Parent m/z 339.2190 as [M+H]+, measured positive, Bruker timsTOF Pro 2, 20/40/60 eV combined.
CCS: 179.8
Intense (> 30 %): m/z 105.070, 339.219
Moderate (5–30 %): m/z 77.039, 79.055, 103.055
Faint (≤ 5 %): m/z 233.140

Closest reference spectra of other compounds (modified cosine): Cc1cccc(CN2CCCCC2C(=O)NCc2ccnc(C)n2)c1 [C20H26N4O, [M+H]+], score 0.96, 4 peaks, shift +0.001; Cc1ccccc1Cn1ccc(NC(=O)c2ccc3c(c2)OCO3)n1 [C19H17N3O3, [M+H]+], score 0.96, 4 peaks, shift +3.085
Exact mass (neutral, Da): 338.2107
What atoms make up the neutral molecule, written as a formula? C20H26N4O
Exercise: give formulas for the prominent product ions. 105.070 C8H9+, 103.055 C8H7+, 79.055 C6H7+, 77.039 C6H5+
Connectivity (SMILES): CCc1ncncc1C(=O)N1CCCN(Cc2ccccc2C)CC1
